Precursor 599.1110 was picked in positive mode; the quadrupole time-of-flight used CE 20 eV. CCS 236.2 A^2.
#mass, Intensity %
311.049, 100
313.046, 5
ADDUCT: [2M+Na]+
FORMULA: C11H16N2O3S2
